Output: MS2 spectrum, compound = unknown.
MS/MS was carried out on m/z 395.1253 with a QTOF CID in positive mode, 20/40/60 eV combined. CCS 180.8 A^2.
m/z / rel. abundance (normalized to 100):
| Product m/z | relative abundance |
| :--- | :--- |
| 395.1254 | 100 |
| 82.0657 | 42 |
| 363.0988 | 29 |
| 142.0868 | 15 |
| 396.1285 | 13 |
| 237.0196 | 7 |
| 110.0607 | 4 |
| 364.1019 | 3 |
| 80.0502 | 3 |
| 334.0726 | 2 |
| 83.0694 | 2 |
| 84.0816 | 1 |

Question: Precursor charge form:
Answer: [M+H]+
Question: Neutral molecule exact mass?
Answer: 394.1174
Question: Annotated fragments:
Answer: 363.0988 C15H18F3N2O3S+, 237.0196 C9H8F3O2S+, 142.0868 C7H12NO2+, 82.0657 C5H8N+
Question: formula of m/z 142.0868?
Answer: C7H12NO2+
Question: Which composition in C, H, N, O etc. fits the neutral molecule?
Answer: C16H21F3N2O4S
Question: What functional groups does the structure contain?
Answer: amide, methoxy, secondary amine, benzene ring, piperidine, trifluoromethyl
Question: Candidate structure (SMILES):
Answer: COC1CNCCC1C(=O)NCc1cc(C(F)(F)F)cc(S(C)(=O)=O)c1
